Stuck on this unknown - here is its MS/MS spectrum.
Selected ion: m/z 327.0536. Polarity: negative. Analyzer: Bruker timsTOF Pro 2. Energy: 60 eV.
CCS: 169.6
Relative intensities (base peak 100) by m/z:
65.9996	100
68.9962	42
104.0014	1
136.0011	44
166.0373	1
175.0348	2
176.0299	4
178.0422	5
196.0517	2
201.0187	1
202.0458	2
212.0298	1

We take [M-H]-, so the intact neutral weighs 327.0536 + 1.0073 = 328.0609 Da.
92 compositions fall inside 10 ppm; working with C13H11F3N4OS (+0.9 ppm; RDBE 9).
Consistent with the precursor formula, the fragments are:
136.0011 C4HF3NO-, loss of C9H9N3S
68.9962 CF3-, loss of C12H10N4OS
65.9996 C3NO-, loss of C10H10F3N3S
Which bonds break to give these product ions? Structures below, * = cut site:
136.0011 *c1cc(C(F)(F)F)on1
68.9962 *C(F)(F)F
65.9996 *c1cc(*)on1
Hence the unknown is Cc1sc2ncnc(NCc3cc(C(F)(F)F)on3)c2c1C, corresponding to C13H11F3N4OS.
